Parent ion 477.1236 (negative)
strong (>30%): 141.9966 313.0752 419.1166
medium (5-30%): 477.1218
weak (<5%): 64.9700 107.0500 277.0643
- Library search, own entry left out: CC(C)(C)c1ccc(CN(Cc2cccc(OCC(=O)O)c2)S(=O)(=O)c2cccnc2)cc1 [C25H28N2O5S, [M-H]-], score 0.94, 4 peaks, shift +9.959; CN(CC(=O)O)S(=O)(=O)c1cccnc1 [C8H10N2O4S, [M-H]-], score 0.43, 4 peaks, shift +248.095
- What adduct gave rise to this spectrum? [M-H]-
- Exact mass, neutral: 478.1311
- Neutral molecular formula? C24H22N4O5S
- Best-matching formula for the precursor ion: C24H21N4O5S-
- What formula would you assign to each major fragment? 419.1166 C22H19N4O3S-; 313.0752 C15H13N4O2S-; 141.9966 C5H4NO2S-
- Chemical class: Pyrazoles
- Which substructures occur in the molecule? carboxylic acid; sulfonamide; benzene ring; pyridine; pyrazole
- Annotated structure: O=C(O)COc1cccc(CN(Cc2ccc(-n3cccn3)cc2)S(=O)(=O)c2cccnc2)c1
- Known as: Taprenepag
- Instrument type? Orbitrap ID-X
- Energy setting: 30% (normalized)
